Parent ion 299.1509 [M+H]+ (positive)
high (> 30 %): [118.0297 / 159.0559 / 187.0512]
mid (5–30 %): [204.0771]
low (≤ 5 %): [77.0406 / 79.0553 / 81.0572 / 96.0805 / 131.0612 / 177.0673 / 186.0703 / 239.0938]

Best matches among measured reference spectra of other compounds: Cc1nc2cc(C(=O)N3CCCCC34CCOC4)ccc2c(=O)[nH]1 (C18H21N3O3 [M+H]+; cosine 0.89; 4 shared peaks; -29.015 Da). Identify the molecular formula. C16H18N4O2. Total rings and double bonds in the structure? 10. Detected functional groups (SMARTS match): amide, primary amine, benzene ring, pyrrolidine, pyrimidine. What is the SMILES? C1CC2CN(C(=O)c3ccc4c(=O)[nH]c(C)nc4c3)CC12N. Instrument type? Bruker timsTOF Pro 2. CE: 40 eV. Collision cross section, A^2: 197.1.
